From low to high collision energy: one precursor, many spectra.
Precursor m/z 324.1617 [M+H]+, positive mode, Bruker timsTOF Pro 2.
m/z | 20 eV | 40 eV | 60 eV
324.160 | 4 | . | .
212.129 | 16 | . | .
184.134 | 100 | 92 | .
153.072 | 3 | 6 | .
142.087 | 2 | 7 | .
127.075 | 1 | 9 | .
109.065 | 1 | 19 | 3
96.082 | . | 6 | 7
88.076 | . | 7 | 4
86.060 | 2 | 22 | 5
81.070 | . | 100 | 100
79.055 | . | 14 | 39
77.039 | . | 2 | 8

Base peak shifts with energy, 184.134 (C10H18NO2+) first, then 81.070 (C6H9+) at the top of the ramp.
- Base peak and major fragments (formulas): 212.129 C11H18NO3+, 184.134 C10H18NO2+, 109.065 C7H9O+, 86.060 C4H8NO+, 81.070 C6H9+, 79.055 C6H7+
- Deduce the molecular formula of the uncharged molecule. C17H22FNO4
- Structure, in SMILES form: c1cc(OC(C)(C)C(=O)NC2CCC(C(=O)O)CC2)ccc1F
